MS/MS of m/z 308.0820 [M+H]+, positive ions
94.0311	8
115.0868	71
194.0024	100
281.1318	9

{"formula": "C12H13N5O3S", "fragments": "194.0024 C7H4N3O2S+; 115.0868 C5H11N2O+", "groups": "amide; urea; pyrrolidine; furan", "smiles": "NC(=O)C1CCN(C(=O)Nc2nnc(-c3ccco3)s2)C1", "instrument": "Bruker timsTOF Pro 2", "collision_energy": "20 eV", "ccs": "247.6"}
